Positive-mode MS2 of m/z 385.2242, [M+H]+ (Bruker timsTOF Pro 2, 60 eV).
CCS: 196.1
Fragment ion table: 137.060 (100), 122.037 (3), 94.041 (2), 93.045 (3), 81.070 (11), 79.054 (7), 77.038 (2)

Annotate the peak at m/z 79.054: C6H7+. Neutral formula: C21H28N4O3. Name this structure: N-[1-(5-ethyl-4-methylfuran-2-carbonyl)azepan-4-yl]-N-[(pyrimidin-5-yl)methyl]acetamide. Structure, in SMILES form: CCc1oc(C(=O)N2CCCC(N(Cc3cncnc3)C(C)=O)CC2)cc1C.
